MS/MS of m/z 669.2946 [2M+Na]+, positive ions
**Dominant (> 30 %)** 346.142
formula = C20H21NO3
rdbe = 11
instrument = Bruker timsTOF Pro 2
collision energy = 40 eV
ccs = 256.3
